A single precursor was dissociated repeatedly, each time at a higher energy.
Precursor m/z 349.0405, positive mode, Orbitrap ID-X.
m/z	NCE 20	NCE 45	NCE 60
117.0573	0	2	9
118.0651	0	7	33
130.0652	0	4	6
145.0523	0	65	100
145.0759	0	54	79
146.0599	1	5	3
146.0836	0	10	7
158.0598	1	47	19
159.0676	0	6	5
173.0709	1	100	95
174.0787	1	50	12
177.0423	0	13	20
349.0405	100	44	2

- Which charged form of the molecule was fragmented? [M+H]+
- Assign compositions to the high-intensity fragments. 174.0787 C10H10N2O+; 173.0709 C10H9N2O+; 158.0598 C10H8NO+; 145.0759 C9H9N2+; 118.0651 C8H8N+
- MolecularFormula: C16H13ClN2O3S
- Annotation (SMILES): c1(S(=O)(=O)NCc2ccc(-c3ccoc3)nc2)ccccc1Cl
